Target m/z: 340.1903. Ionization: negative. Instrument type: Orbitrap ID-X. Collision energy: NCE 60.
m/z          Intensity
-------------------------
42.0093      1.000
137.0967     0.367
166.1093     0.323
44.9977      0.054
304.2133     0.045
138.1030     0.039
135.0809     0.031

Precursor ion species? [M+Cl]-. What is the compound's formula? C16H27N5O. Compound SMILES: CC1CCCCC1CC(=O)N1CCCC(Cc2nn[nH]n2)C1.
